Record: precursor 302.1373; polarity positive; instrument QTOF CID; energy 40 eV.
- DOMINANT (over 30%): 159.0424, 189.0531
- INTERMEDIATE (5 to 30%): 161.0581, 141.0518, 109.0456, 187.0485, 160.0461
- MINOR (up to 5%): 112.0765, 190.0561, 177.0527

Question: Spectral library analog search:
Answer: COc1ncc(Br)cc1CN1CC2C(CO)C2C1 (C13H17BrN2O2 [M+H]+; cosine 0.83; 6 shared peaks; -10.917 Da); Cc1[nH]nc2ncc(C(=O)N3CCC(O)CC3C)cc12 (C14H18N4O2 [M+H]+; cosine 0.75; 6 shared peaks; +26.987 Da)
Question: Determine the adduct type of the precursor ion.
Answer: [M+H]+
Question: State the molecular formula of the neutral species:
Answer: C15H18F3NO2
Question: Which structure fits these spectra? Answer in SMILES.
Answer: C(=O)(COc1ccc(C(F)(F)F)cc1C)NCC1CCC1
Question: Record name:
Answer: N-(cyclobutylmethyl)-2-[2-methyl-4-(trifluoromethyl)phenoxy]acetamide
